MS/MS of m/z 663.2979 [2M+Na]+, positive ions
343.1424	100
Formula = C17H21FN2O3
Precursor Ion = C34H42F2N4NaO6+
Instrument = Bruker timsTOF Pro 2
Collision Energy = 20/40/60 eV combined
Ccs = 259.5
